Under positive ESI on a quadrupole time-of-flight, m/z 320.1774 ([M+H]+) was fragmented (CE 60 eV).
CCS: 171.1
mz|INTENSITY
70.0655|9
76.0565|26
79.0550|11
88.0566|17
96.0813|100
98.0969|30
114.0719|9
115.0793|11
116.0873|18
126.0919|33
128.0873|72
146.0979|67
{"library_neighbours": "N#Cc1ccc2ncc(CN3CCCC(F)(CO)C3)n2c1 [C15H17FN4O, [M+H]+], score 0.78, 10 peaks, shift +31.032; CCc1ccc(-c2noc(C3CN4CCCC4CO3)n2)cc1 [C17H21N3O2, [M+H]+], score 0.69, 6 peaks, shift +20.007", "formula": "C17H22FN3O2", "precursor_ion": "C17H23FN3O2+", "groups": "alcohol; tertiary amine; benzene ring; piperidine", "smiles": "o1nc(Cc2ccccc2C)nc1CN1CCCC(F)(CO)C1"}
